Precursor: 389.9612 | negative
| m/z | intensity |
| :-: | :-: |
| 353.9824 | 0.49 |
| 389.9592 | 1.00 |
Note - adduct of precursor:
[M-H]-
MONOISOTOPIC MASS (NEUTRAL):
390.9682
Determine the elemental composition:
C17H8Cl3N3O2
Identify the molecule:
Ciliobrevin D
Proposed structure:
c1(Cl)cc(Cl)ccc1C(O)=C(C#N)c1nc2cc(Cl)ccc2c(=O)[nH]1
Which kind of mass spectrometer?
Orbitrap ID-X
Energy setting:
20% (normalized)
